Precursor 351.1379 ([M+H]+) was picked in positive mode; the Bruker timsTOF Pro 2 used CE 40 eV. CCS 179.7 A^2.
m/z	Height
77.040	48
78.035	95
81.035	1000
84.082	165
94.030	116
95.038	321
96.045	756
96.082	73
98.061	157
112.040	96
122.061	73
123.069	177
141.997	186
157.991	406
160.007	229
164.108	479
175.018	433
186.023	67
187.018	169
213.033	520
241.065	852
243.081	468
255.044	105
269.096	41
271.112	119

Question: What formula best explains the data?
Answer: C17H22N2O4S
Question: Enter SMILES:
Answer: CCOc1ccc(S(=O)(=O)N(Cc2ccco2)C2CCCC2)cn1
